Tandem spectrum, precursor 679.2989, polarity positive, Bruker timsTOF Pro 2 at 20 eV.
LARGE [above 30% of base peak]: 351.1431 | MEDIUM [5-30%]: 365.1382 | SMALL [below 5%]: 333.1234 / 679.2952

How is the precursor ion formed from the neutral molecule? [2M+Na]+
From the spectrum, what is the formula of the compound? C17H20N4O3
Parent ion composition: C34H40N8NaO6+
